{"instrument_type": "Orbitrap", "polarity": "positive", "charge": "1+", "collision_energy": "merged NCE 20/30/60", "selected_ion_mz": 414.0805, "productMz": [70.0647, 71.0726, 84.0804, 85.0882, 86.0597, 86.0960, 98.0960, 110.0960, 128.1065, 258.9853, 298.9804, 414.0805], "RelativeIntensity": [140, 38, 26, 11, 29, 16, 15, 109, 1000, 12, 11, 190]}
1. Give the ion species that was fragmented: [M+H]+
2. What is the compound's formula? C18H21Cl2N3O2S
3. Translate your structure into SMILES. CC1CN(CC(=O)Nc2ncc(Cc3ccc(Cl)cc3Cl)s2)CC(C)O1
4. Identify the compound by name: N-[5-[(2,4-dichlorophenyl)methyl]-1,3-thiazol-2-yl]-2-(2,6-dimethylmorpholin-4-yl)acetamide
